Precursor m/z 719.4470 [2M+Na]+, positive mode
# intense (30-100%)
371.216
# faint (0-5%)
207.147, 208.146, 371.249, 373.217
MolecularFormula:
C17H28N6O2
Fragment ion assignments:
207.147 C10H20N2NaO+
SMILES:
CC(C)C(=O)NCC1CCCN(C(=O)NCCNc2ncccn2)C1
Which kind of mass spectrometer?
Bruker timsTOF Pro 2
Which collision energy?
60 eV
CCS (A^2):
255.7
